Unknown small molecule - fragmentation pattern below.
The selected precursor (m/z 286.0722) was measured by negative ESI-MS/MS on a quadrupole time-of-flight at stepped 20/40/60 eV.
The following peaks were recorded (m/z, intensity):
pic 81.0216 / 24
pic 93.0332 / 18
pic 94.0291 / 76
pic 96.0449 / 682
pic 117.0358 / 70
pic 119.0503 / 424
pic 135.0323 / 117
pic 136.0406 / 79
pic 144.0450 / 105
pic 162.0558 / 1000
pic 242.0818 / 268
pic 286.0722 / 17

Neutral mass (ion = [M-H]-): 286.0722 + 1.0073 = 287.0795 Da.
36 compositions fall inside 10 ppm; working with C15H13NO5 (+0.4 ppm; RDBE 10).
Observed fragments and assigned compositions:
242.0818 C14H12NO3-, loss of carbon dioxide (CO2)
162.0558 C9H8NO2-, loss of C6H4O3
135.0323 C7H5NO2-, loss of C8H7O3
119.0503 C8H7O-, loss of C7H5NO4
96.0449 C5H6NO-, loss of C10H6O4
Assigned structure O=C(O)c1ccc(CNC(=O)C2Cc3ccccc3O2)o1; molecular formula C15H13NO5.
